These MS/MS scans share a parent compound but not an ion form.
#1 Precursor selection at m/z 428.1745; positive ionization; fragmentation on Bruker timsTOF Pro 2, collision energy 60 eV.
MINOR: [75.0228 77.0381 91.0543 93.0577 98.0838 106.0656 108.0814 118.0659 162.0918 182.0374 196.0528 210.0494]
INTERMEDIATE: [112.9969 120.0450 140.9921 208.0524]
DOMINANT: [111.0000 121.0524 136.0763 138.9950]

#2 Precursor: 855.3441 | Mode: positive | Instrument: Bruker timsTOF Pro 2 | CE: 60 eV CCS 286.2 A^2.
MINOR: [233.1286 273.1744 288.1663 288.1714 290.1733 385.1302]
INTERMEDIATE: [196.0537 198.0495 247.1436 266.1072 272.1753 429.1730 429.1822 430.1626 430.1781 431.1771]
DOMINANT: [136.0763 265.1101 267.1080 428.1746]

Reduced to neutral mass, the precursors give 427.1672 from 428.1745 as [M+H]+; 427.1684 from 855.3441 as [2M+H]+.
1. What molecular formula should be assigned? C23H26ClN3O3
2. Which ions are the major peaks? from the [2M+H]+ precursor, 272.1753 C16H22N3O+, 265.1101 C14H18ClN2O+, 233.1286 C13H17N2O2+, 196.0537 C10H11ClNO+, 136.0763 C8H10NO+
3. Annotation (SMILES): COc1ccccc1N1CCC(N2CCCN(C(=O)c3ccc(Cl)cc3)CC2)C1=O
